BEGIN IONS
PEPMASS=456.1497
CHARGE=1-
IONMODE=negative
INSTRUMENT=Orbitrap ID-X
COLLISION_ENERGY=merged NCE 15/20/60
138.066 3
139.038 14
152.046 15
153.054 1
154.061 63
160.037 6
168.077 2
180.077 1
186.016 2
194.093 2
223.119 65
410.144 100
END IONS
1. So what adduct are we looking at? [M+HCOO]-
2. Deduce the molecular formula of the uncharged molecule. C18H20F3N5O3
3. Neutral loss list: CH2O2 (formic acid from the adduct) to 410.144
4. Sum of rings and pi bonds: 10
5. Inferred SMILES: COc1cc(N2CCN(C(=O)Nc3cccc(C(F)(F)F)c3)CC2)nc(OC)n1
